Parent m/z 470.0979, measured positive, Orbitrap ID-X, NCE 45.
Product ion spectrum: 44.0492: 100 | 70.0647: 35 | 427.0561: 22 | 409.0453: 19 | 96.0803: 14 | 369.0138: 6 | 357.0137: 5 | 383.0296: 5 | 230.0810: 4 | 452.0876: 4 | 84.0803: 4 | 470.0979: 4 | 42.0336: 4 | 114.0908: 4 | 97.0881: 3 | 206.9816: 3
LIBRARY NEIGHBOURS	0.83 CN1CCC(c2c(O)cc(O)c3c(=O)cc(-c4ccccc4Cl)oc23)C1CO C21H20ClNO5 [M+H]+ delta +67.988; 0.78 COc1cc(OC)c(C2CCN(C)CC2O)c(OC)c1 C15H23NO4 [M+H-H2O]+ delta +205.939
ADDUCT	[M+H]+
CANDIDATE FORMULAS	C22H19ClF3NO5 (+0.5 ppm), C15H21FN3O11P (+1.8 ppm), C23H21Cl2N5S (+2.5 ppm); 184 CHNOPSFCl formulas within 5 ppm
FORMULA	C22H19ClF3NO5
FRAGMENTS	427.0561 C20H15ClF3O5+; 70.0647 C4H8N+; 44.0492 C2H6N+
RDBE	12
CLASS	Flavones
SMILES	CN1CCC(c2c(O)cc(O)c3c(=O)cc(-c4ccc(C(F)(F)F)cc4Cl)oc23)C1CO
NAME	Voruciclib
